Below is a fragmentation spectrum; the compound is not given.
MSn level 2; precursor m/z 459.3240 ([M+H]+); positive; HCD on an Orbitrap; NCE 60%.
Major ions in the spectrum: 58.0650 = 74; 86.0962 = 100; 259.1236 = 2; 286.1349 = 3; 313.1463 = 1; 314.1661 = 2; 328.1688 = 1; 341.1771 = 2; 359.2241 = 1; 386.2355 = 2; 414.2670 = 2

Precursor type [M+H]+; M(neutral) = 459.3240 - 1.0073 = 458.3167 Da.
Formula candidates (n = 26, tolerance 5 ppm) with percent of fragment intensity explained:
C28H38N6 +2.0 ppm, 46%
C20H39F5N6 +2.4 ppm, 44%
C22H45F3N2O2S +2.9 ppm, 44%
C20H42N8O2S +3.4 ppm, 44%
Top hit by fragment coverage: C28H38N6 [+2.0 ppm, RDBE 13]
Fragment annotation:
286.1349 C19H16N3+, loss of C9H23N3
86.0962 C5H12N+, loss of C23H27N5
58.0650 C3H8N+, loss of C25H31N5; dimethyliminium
With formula C28H38N6, the structure that explains the spectrum is Cc1cc(NCCCN(C)C)c2ccc3c(ccc4c(NCCCN(C)C)cc(C)nc43)c2n1.
